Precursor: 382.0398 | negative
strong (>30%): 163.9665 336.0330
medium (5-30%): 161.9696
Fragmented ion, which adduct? [M+Cl]-. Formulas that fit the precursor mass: C16H15Cl2N5 (-0.2 ppm), C15H9N9S (+0.7 ppm), C13H18ClN3O4S (-0.7 ppm), C11H20ClFNO6P (+0.9 ppm), C15H19Cl2NO4 (+3.7 ppm); 51 CHNOPSFCl formulas within 5 ppm. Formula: C13H18ClN3O4S. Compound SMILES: CN(CC(=O)N1CCC(Oc2ccncc2Cl)C1)S(C)(=O)=O. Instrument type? Orbitrap ID-X, MSn scans merged into one pseudo-MS2. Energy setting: NCE 15/20/40/60 merged.
